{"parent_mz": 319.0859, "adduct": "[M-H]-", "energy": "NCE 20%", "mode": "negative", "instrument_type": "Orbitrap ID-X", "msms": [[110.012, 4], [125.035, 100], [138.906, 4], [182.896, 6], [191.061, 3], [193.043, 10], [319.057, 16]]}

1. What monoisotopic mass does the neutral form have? 320.0943
2. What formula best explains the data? C14H16N4O3S
3. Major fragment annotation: 193.043 C9H9N2OS-, 125.035 C5H5N2O2-, 110.012 C4H2N2O2-
4. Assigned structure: COc1nccnc1OC1CCN(C(=O)Nc2cccs2)C1
